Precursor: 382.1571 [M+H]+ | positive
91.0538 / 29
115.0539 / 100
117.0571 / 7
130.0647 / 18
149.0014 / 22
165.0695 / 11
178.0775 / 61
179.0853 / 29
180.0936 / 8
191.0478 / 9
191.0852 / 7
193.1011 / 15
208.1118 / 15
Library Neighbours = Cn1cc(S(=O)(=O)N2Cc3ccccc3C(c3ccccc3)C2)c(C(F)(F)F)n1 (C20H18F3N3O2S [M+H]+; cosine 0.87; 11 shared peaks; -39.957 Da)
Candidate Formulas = C10H23ClF3N7O3 (-1.2 ppm), C20H25ClFNO3 (-2.3 ppm), C21H23N3O2S (-3.3 ppm); 48 CHNOPSFCl formulas within 5 ppm
Formula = C21H23N3O2S
Groups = sulfonamide; benzene ring; imidazole
Smiles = c1(S(=O)(=O)N2Cc3ccccc3C(c3ccccc3)C2)cn(C(C)C)cn1
Instrument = Orbitrap ID-X
Collision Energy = 60% (normalized)
